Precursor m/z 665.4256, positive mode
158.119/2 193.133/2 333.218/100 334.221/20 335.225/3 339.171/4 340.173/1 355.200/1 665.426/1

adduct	[2M+H]+
formula	C19H28N2O3
groups	urea, benzene ring
smiles	Cc1cccc(C)c1CCNC(=O)NC1CCOC2(CCOC2)C1
name	1-[2-(2,6-dimethylphenyl)ethyl]-3-{2,6-dioxaspiro[4.5]decan-9-yl}urea
instrument	Bruker timsTOF Pro 2
collision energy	20 eV
ccs	246.1
